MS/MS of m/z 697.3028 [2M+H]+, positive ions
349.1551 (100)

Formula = C21H20N2O3
Precursor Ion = C42H41N4O6+
Rdbe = 13
Instrument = Bruker timsTOF Pro 2
Collision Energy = 20 eV
Ccs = 258.1
